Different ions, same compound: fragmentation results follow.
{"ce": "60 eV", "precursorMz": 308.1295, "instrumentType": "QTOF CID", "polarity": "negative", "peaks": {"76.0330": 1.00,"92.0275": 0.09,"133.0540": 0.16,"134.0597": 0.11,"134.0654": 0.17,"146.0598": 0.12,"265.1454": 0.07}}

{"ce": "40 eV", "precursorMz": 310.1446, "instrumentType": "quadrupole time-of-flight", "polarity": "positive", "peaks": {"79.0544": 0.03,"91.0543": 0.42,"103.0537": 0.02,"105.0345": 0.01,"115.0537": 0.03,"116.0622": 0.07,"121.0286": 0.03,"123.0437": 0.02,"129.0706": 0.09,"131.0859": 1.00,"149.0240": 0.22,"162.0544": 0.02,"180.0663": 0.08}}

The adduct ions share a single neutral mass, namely 309.1368 from 308.1295 as [M-H]-, 309.1373 from 310.1446 as [M+H]+.
{"formula": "C19H19NO3", "fragments": "from the [M+H]+ precursor, 180.0663 C9H10NO3+, 149.0240 C8H5O3+, 131.0859 C10H11+, 129.0706 C10H9+, 91.0543 C7H7+", "smiles": "CN(C(=O)c1ccc(C(=O)O)cc1)C1CCc2ccccc2C1"}
